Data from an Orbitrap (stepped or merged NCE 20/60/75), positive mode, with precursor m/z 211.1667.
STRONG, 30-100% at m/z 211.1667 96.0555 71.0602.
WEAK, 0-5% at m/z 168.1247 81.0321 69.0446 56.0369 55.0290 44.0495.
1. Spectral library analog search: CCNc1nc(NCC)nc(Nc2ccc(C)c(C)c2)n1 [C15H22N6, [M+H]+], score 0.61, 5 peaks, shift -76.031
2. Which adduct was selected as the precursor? [M+H]+
3. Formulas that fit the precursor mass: C11H21F3 (-0.5 ppm), C9H18N6 (+0.6 ppm), C6H19FN6O (-4.8 ppm)
4. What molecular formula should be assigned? C9H18N6
5. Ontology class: Organic nitrogen compounds > Organonitrogen compounds > Amines
6. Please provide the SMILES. CN(C)c1nc(N(C)C)nc(N(C)C)n1
7. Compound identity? altretamine
